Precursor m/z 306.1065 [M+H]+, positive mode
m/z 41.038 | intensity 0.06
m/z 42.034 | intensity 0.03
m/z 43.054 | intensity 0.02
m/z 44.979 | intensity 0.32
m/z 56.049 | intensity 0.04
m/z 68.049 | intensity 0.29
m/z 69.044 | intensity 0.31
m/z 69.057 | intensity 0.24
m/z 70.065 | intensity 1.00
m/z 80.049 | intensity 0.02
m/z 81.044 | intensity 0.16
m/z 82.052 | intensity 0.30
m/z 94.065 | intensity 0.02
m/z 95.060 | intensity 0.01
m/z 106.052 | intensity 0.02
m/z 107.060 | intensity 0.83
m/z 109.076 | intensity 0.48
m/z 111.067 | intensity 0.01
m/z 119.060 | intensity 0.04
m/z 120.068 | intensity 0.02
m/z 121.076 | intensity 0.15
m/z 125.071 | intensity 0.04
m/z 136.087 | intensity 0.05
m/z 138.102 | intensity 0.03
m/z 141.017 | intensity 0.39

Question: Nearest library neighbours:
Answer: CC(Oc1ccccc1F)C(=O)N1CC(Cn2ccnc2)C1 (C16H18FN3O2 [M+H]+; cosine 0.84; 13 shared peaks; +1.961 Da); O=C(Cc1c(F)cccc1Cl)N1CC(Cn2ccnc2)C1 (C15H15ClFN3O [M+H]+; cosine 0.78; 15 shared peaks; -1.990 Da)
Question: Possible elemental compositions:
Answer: C7H20FN5O3S2 (+0.2 ppm), C15H16FN3OS (-1.9 ppm), C16H17FNO2P (+3.7 ppm); 21 CHNOPSFCl formulas within 5 ppm
Question: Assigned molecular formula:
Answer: C15H16FN3OS
Question: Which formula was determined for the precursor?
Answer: C15H17FN3OS+
Question: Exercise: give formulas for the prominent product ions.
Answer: 141.017 C7H6FS+; 109.076 C6H9N2+; 107.060 C6H7N2+; 82.052 C4H6N2+; 70.065 C4H8N+; 69.044 C3H5N2+; 68.049 C4H6N+; 44.979 CHS+
Question: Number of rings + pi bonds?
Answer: 9
Question: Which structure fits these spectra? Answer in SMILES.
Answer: O=C(CSc1ccc(F)cc1)N1CC(Cn2ccnc2)C1
Question: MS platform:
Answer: Orbitrap ID-X
Question: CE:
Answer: 60% (normalized)
